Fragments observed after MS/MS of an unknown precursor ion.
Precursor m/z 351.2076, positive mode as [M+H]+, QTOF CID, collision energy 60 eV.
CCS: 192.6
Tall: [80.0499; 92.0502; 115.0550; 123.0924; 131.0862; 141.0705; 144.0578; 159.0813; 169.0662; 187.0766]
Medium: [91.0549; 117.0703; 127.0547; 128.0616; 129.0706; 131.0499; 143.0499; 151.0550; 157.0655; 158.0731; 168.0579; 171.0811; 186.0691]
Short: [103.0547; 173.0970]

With [M+H]+ as the ion type, we get M = 351.2076 - 1.0073 = 350.2003.
My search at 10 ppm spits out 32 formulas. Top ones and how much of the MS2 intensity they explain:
C19H27FN2O3 -0.7 ppm, 90%
C22H26N2O2 +2.6 ppm, 99%
C15H23FN8O +7.0 ppm, 90%
The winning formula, C22H26N2O2, shows a +2.6 ppm deviation and RDBE 11.
Which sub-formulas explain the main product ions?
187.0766 C12H11O2+, loss of C10H16N2
169.0662 C12H9O+, loss of C10H18N2O
159.0813 C11H11O+, loss of C11H16N2O
144.0578 C10H8O+, loss of C12H19N2O
141.0705 C11H9+, loss of C11H18N2O2
115.0550 C9H7+, loss of C13H20N2O2
92.0502 C6H6N+, loss of C16H21NO2
Here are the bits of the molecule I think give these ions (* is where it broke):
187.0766 *C(=O)C1CC12CCOc1ccc(*)cc12
159.0813 *c1ccc2c(c1)C1(CCO2)CC1*
115.0550 *c1ccc(C(C)C)cc1*
92.0502 *Cc1ccccn1
Output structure CC(C)c1ccc2c(c1)C1(CCO2)CC1C(=O)N(C)Cc1ccccn1, formula C22H26N2O2.
